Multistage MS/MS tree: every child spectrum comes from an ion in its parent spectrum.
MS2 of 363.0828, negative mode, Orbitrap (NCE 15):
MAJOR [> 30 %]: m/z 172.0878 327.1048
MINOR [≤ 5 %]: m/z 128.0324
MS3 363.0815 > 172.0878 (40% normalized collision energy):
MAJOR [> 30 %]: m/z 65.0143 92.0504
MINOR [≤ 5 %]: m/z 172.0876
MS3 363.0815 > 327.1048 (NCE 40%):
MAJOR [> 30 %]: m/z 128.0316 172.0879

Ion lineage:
C17H14ClF2N4O- -(C7H4ClF2NO)-> C10H10N3-
C17H14ClF2N4O- -(ClH)-> C17H13F2N4O-
Q: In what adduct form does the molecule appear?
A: [M+Cl]-
Q: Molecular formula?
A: C17H14F2N4O
Q: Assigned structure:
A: Cc1cc(NC(=O)Nc2ccc(F)c(F)c2)n(-c2ccccc2)n1
